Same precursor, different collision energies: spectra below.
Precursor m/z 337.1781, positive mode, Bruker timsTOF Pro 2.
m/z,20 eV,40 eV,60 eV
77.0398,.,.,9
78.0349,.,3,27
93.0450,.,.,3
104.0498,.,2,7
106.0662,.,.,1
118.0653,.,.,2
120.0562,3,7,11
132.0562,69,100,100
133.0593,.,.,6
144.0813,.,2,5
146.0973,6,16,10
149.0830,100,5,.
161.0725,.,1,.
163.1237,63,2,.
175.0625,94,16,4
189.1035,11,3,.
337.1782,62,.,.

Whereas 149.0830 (C7H9N4+) is the most intense fragment under gentle conditions, 132.0562 (C7H6N3+) prevails under harsh ones.
1. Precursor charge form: [M+H]+
2. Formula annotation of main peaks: 189.1035 C11H13N2O+, 175.0625 C8H7N4O+, 163.1237 C10H15N2+, 149.0830 C7H9N4+, 146.0973 C10H12N+, 132.0562 C7H6N3+, 120.0562 C6H6N3+, 78.0349 C5H4N+
3. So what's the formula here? C18H20N6O
4. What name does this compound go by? 1-(1-phenylpyrrolidin-3-yl)-3-({[1,2,4]triazolo[4,3-a]pyridin-3-yl}methyl)urea
5. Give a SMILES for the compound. O=C(NCc1nnc2ccccn12)NC1CCN(c2ccccc2)C1
